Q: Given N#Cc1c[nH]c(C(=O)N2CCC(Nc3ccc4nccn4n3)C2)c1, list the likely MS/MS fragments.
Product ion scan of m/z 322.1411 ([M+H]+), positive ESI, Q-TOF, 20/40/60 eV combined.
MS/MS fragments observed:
120.0562 -> I=120 <C6H6N3+>
135.0669 -> I=189 <C6H7N4+>
136.0774 -> I=26
161.0827 -> I=49 <C8H9N4+>
175.0982 -> I=65 <C9H11N4+>
176.0942 -> I=62 <C8H10N5+>
187.0983 -> I=32 <C10H11N4+>
204.1252 -> I=999 <C10H14N5+>
322.1419 -> I=261 <C16H16N7O+>
